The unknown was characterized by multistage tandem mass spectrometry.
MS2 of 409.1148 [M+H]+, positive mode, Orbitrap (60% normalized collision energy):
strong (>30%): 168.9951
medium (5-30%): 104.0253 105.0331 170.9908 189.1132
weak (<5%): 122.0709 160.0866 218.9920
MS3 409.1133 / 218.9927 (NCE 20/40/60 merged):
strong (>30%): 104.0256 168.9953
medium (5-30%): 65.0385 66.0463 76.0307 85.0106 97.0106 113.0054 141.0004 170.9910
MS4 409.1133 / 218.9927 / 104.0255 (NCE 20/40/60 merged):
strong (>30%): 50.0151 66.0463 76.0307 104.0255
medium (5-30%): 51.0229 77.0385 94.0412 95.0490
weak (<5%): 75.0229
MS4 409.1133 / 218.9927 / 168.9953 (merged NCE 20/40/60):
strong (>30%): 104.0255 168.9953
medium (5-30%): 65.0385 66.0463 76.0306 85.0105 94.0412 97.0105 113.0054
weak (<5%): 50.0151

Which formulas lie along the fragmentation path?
C18H19F2N4O3S+, minus C10H14N4 gives C8H5F2O3S+, minus CHF2O2S gives C7H4O+
C18H19F2N4O3S+, minus C10H14N4 gives C8H5F2O3S+, minus CF2 gives C7H5O3S+
Neutral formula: C18H18F2N4O3S. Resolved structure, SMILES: O=C(c1ccccc1S(=O)(=O)C(F)F)N1CC2CN(c3cnccn3)CC2C1.
